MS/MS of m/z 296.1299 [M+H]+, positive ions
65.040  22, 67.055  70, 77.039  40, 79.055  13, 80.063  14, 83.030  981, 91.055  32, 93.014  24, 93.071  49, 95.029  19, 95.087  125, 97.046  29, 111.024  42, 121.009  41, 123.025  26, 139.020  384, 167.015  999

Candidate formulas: C15H18FNO4 (+2.2 ppm), C10H22ClN5OS (-2.5 ppm), C12H23Cl2N3O (+2.7 ppm), C13H20F3NOS (+2.9 ppm), C10H19ClFN5O2 (+5.1 ppm); 26 CHNOPSFCl formulas within 10 ppm. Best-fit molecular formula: C15H18FNO4. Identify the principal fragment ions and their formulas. 167.015 C8H4FO3+, 139.020 C7H4FO2+, 95.087 C7H11+. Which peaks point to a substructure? 77.039 = phenyl. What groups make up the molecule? carboxylic acid; amide; alcohol; benzene ring; aryl fluoride. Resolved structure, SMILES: O=C(O)c1ccc(C(=O)NCC2CCCCC2O)c(F)c1. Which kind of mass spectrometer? Bruker timsTOF Pro 2. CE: 60 eV. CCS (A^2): 169.3.
